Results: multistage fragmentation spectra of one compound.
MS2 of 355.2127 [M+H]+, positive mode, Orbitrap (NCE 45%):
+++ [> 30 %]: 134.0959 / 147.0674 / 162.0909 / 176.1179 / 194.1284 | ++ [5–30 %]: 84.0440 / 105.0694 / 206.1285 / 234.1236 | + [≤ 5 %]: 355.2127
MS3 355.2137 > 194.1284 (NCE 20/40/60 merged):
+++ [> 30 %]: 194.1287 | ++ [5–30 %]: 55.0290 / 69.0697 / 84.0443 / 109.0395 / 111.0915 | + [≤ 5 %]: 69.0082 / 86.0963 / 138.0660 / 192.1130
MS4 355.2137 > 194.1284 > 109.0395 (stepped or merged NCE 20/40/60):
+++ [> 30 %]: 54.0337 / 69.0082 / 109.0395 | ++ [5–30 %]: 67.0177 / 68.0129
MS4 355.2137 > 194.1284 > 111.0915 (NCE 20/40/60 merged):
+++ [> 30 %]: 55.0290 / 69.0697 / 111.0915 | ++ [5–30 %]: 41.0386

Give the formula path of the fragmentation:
C20H27N4O2+ -(C10H11NO)-> C10H16N3O+ -(C5H11N)-> C5H5N2O+
Anyone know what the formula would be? C20H26N4O2. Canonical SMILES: C1CCCN(c2nc(C)cc(=O)n2CC(=O)N(C)c2cccc(C)c2)C1. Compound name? N-METHYL-2-[4-METHYL-6-OXO-2-(PIPERIDIN-1-YL)-1,6-DIHYDROPYRIMIDIN-1-YL]-N-(3-METHYLPHENYL)ACETAMIDE.
